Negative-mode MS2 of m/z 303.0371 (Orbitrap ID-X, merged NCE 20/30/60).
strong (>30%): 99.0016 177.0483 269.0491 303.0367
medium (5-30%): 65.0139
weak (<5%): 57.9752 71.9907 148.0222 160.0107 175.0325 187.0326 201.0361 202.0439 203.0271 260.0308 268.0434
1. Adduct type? [M-H]-
2. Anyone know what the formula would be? C13H12N4OS2
3. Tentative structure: Cc1cc(C)c2c(N)c(C(=O)Nc3nccs3)sc2n1
